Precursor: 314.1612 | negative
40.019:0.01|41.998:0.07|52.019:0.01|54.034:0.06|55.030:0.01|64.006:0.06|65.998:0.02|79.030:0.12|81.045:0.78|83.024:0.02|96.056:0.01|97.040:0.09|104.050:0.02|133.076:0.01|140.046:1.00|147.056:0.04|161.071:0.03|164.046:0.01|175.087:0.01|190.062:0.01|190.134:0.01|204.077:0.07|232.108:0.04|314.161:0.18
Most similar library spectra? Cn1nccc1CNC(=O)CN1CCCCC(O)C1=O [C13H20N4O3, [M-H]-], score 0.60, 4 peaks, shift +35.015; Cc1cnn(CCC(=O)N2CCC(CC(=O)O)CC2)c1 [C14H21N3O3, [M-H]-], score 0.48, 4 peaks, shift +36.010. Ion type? [M-H]-. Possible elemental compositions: C12H26FNO7 (-2.7 ppm), C16H21N5O2 (-3.3 ppm), C10H26ClN5O4 (+3.6 ppm); 13 CHNOPSFCl formulas within 5 ppm. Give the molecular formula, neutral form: C16H21N5O2. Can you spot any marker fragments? 41.998 = cyanate. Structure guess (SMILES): Cc1cnn(C2CC3CCC(C2)N3c2cc(=O)n(C)c(=O)[nH]2)c1. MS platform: Orbitrap ID-X. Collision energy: 60% (normalized).
